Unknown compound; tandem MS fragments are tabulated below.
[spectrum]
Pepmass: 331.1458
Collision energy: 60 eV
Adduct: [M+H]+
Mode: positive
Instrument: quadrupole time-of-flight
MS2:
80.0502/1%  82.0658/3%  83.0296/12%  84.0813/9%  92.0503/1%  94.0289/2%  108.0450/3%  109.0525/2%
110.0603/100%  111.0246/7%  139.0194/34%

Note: [M+H]+ assumed; M = 331.1458 - 1.0073 = 330.1385 Da.
formula_candidates=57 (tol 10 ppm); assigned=C18H19FN2O3; error=+1.7 ppm; rdbe=10
Reading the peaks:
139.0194 C7H4FO2+, loss of C11H16N2O
111.0246 C6H4FO+, loss of C12H16N2O2
110.0603 C6H8NO+, loss of C12H12FNO2
84.0813 C5H10N+, loss of C13H10FNO3; tetrahydropyridinium (piperidine type)
83.0296 C5H4F+, loss of C13H16N2O3
82.0658 C5H8N+, loss of C13H12FNO3
Annotated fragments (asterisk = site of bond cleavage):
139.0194 *C(=O)c1cccc(F)c1O
111.0246 *c1cccc(F)c1O
110.0603 *Oc1ccncc1C
84.0813 *C1CCN(*)CC1
It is 2-fluoro-6-{4-[(3-methylpyridin-4-yl)oxy]piperidine-1-carbonyl}phenol, C18H19FN2O3; SMILES string Cc1cnccc1OC1CCN(C(=O)c2cccc(F)c2O)CC1.
